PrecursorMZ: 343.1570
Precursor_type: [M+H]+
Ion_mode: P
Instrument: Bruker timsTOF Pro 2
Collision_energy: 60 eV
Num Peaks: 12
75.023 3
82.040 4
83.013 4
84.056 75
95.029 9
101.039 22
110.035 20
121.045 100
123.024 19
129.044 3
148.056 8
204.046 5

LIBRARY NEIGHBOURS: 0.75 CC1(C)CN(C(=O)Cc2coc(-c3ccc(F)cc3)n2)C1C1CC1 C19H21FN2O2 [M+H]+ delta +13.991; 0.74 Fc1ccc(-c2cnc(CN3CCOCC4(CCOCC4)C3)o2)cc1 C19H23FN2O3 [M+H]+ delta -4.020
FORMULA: C18H19FN4O2
GROUPS: amide, benzene ring, pyrazole, aryl fluoride
SMILES: n1(C(C)CC)nccc1NC(=O)Cc1coc(-c2ccc(F)cc2)n1
